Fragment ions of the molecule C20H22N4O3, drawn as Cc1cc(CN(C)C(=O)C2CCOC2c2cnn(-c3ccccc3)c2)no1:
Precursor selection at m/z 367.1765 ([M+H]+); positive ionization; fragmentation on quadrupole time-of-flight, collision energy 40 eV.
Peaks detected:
96.0452:254 97.0286:999 107.0598:102 127.0873:331 153.0657:131 154.0677:136 157.0790:202 184.0945:99 195.0918:354 213.0979:100 241.0969:178
CCS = 186.5
